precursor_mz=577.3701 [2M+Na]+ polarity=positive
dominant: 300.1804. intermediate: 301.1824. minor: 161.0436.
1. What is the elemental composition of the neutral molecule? C14H23N5O
2. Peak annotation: 300.1804 C14H23N5NaO+, 161.0436 C5H6N4NaO+
3. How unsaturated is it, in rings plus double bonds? 6
4. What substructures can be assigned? urea
5. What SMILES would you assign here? Cc1c(NC(=O)NC2CC2C2CCCCC2)nnn1C
6. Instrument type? Bruker timsTOF Pro 2
7. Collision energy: 40 eV
8. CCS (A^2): 260.3
